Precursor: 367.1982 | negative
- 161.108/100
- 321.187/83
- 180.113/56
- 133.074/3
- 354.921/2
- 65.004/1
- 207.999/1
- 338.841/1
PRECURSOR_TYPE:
[M+HCOO]-
Neutral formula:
C16H26N4O3
Any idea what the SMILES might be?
n1ccc(C2OCCCC2CNC(=O)NC2CCOC2)n1CC
Identity:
1-{[(2RS,3SR)-2-(1-ethyl-1H-pyrazol-5-yl)oxan-3-yl]methyl}-3-[(3R)-oxolan-3-yl]urea
Instrument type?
Bruker timsTOF Pro 2
Which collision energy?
40 eV
Collision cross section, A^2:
199.2
